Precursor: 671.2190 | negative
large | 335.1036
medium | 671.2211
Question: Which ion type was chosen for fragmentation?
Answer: [2M-H]-
Question: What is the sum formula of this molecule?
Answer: C16H17FN2O5
Question: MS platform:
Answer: Bruker timsTOF Pro 2
Question: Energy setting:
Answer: 20 eV
Question: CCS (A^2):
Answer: 241.2
